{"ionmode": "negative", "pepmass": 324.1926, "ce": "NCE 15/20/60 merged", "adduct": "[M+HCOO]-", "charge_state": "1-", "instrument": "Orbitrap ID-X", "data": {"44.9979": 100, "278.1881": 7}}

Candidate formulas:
C15H25N3O2 (-1.0 ppm), C10H26ClN7 (+2.1 ppm), C8H25N9S (-3.5 ppm); 4 CHNOPSFCl formulas within 5 ppm
Candidate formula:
C15H25N3O2
2D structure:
CCC1CN(C(=O)CC(C)c2c(C)n[nH]c2C)CC1O
